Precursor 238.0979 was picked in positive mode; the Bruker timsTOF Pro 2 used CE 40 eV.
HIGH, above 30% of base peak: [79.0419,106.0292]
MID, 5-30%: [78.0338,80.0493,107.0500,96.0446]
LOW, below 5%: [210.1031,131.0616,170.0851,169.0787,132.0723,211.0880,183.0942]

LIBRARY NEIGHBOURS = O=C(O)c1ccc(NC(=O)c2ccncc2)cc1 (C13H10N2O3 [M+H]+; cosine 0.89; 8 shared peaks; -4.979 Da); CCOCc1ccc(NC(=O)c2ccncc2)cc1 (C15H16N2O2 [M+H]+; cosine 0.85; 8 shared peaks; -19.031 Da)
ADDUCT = [M+H]+
NEUTRAL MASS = 237.0902
CANDIDATE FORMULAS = C6H13ClFN7 (+0.5 ppm), C14H11N3O (+1.7 ppm), C13H16ClNO (-6.0 ppm), C9H11F4N3 (+7.2 ppm), C8H13F2N3O3 (-7.9 ppm); 9 CHNOPSFCl formulas within 10 ppm
FORMULA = C14H11N3O
FRAGMENTS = 210.1031 C13H12N3+, 106.0292 C6H4NO+, 80.0493 C5H6N+, 79.0419 C5H5N+, 78.0338 C5H4N+
GROUPS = amide; nitrile; benzene ring; pyridine
SMILES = c1cc(NC(=O)c2ccncc2)ccc1CC#N
